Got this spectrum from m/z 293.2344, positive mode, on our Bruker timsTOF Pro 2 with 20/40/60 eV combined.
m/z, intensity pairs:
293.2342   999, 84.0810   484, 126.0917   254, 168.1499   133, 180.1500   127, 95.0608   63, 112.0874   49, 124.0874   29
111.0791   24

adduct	[M+H]+
formula	C16H28N4O
smiles	C1CN(C(C)=O)CCC1Nc1cnn(CC(C)C)c1CC
name	1-(4-{[5-ethyl-1-(2-methylpropyl)-1H-pyrazol-4-yl]amino}piperidin-1-yl)ethan-1-one
